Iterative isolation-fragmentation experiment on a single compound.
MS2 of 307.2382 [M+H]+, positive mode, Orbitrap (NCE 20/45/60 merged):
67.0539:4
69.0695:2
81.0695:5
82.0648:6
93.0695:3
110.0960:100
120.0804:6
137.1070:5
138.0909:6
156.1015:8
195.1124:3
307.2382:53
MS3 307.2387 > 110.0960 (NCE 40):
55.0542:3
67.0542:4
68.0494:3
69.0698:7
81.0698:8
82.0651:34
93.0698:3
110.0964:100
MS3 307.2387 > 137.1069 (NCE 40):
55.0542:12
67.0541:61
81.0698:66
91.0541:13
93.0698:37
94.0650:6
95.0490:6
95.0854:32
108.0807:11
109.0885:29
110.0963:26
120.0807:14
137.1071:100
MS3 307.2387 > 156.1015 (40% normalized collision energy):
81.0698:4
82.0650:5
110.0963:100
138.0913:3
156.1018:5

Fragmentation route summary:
C18H31N2O2+ -(C11H19NO2)-> C7H12N+
C18H31N2O2+ -(C10H18O2)-> C8H13N2+
formula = C18H30N2O2
smiles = O=C(NC1CCC2(CCOCC2)CC1)C12CCCC1NCC2
